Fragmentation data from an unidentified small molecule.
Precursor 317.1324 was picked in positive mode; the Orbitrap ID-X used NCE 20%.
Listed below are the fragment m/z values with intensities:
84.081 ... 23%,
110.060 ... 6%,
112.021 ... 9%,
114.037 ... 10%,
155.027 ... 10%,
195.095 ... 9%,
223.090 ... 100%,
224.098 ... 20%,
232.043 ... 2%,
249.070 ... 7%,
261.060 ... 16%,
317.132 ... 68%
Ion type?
[M+H]+
Neutral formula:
C17H20N2O2S
Structure, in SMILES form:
O=C(NC1CCCC1)c1sc(COc2ccccc2)nc1C
Assigned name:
N-cyclopentyl-4-methyl-2-(phenoxymethyl)-1,3-thiazole-5-carboxamide
